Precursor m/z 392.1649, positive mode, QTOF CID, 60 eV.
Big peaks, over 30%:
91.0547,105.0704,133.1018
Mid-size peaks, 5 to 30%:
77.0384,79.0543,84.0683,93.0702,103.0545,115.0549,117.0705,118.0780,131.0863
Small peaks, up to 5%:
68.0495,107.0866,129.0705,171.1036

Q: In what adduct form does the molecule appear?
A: [M+H]+
Q: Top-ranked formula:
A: C19H25N3O4S
Q: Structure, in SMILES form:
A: Cc1cc(C(=O)N2CCN(S(=O)(=O)c3c(C)c(C)cc(C)c3C)CC2)on1
Q: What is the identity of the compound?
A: 1-(3-methyl-1,2-oxazole-5-carbonyl)-4-(2,3,5,6-tetramethylbenzenesulfonyl)piperazine
